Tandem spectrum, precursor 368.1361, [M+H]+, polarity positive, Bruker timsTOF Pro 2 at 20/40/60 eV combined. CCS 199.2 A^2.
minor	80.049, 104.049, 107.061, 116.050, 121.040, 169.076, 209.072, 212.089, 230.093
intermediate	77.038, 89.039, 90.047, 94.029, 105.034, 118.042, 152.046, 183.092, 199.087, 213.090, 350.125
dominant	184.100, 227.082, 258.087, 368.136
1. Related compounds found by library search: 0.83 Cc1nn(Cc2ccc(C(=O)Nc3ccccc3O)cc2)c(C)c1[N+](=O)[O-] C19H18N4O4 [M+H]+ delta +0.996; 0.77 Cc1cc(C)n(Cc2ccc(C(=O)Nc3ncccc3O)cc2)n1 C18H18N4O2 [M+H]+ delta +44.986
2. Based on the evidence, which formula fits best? C18H17N5O4
3. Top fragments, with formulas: 258.087 C13H12N3O3+; 227.082 C13H11N2O2+; 199.087 C12H11N2O+; 184.100 C12H12N2+; 183.092 C12H11N2+; 118.042 C6H4N3+; 105.034 C7H5O+; 90.047 C7H6+
4. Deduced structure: n1(Cc2ccc(C(=O)Nc3ncccc3O)cc2)nc(C)c([N+](=O)[O-])c1C
